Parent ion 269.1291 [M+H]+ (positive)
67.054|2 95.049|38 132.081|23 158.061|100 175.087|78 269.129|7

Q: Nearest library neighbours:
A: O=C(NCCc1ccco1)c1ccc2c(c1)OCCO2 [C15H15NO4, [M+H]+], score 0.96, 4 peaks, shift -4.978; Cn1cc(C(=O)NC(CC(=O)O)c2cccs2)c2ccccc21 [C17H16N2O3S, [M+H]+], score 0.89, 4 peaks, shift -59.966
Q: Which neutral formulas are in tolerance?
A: C10H22Cl2N4 (-1.2 ppm), C16H16N2O2 (+2.4 ppm), C8H21ClN6S (-7.0 ppm); 19 CHNOPSFCl formulas within 10 ppm
Q: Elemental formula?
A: C16H16N2O2
Q: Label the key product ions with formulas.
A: 175.087 C10H11N2O+, 158.061 C10H8NO+, 95.049 C6H7O+
Q: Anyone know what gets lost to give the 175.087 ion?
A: C6H6O
Q: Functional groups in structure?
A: amide; benzene ring; indole; furan
Q: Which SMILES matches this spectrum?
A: Cn1cc(C(=O)NCCc2ccco2)c2ccccc21
Q: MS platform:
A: Bruker timsTOF Pro 2
Q: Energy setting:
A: 20 eV
Q: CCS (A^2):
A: 160.2
